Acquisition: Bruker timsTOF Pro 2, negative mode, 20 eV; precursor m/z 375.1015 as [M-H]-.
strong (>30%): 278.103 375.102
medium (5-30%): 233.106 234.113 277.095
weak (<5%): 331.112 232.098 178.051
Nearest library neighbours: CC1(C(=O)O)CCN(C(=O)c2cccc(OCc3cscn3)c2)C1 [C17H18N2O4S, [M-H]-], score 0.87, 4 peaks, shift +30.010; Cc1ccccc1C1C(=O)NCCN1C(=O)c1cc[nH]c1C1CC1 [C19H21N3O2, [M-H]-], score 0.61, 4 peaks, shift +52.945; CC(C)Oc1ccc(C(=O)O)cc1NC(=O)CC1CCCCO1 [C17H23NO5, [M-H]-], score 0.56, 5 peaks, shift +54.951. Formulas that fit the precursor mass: C16H22FO7P (+0.2 ppm), C18H20N2O5S (-1.4 ppm), C22H20N2S2 (+5.3 ppm); 139 CHNOPSFCl formulas within 10 ppm. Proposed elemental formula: C18H20N2O5S. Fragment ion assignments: 331.112 C17H19N2O3S-, 278.103 C14H16NO5-, 234.113 C13H16NO3-. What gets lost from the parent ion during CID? CO2 (carbon dioxide) to 331.112. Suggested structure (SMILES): C(=O)(c1ccc(OCc2cscn2)c(OC)c1)N1CCCC(C(=O)O)C1.
